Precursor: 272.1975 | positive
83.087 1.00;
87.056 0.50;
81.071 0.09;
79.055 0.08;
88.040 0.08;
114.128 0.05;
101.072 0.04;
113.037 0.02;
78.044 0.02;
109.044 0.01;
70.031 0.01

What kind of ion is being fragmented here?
[M+H]+
Formula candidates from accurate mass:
C13H25N3O3 (+2.3 ppm), C11H22FN7 (-6.8 ppm), C13H25F4N (-7.7 ppm)
Best-fit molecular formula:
C13H25N3O3
Identify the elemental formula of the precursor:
C13H26N3O3+
Identify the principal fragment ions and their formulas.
88.040 C3H6NO2+, 87.056 C3H7N2O+, 83.087 C6H11+, 81.071 C6H9+, 79.055 C6H7+
functional_groups:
urea, carbamate
Elucidated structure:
CCOC(=O)NCCNC(=O)N(C)CC1CCCC1
MS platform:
Bruker timsTOF Pro 2
Energy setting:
60 eV
CCS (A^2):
168.9
